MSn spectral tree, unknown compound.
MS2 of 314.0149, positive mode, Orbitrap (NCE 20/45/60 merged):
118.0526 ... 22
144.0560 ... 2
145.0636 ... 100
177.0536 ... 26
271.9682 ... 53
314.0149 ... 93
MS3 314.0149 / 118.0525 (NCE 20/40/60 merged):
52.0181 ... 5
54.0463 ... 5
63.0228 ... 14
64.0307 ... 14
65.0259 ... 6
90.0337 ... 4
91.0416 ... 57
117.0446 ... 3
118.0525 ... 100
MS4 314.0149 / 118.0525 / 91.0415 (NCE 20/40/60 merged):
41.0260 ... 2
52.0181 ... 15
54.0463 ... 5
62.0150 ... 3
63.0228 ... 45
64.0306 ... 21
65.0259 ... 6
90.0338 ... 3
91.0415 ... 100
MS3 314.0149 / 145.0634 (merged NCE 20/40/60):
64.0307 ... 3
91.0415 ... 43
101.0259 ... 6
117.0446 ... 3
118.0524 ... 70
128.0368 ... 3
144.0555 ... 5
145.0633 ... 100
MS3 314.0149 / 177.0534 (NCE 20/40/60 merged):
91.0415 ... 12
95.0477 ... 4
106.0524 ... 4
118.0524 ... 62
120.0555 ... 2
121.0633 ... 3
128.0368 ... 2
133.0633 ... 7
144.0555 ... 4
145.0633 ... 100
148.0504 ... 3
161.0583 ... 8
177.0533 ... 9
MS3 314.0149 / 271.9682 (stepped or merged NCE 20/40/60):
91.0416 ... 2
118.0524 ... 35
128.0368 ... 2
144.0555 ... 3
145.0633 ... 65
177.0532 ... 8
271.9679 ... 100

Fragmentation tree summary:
C11H13IN3+, minus C3H6I gives C8H7N3+
C11H13IN3+, minus C3H6 gives C8H7IN3+
Q: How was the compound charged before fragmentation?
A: [M+H]+
Q: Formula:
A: C11H12IN3
Q: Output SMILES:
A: CC(C)Nc1ncnc2ccc(I)cc12
